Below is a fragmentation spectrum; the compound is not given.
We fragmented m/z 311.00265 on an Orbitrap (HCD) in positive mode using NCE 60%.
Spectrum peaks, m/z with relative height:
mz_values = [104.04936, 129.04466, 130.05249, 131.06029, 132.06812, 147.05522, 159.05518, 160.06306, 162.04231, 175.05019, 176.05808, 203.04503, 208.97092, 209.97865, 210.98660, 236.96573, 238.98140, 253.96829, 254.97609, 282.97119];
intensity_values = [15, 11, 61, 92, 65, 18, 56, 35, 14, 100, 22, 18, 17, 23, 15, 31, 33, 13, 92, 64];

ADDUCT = [M+H]+
PRECURSOR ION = C12H12BrN2O3+
FRAGMENTS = 254.97609 C9H8BrN2O2+; 175.05019 C9H7N2O2+; 131.06029 C8H7N2+
FORMULA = C12H11BrN2O3
GROUPS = ester; methoxy; pyridine; aryl bromide
SMILES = CCOC(=O)c1cnc2ccc(OC)nc2c1Br
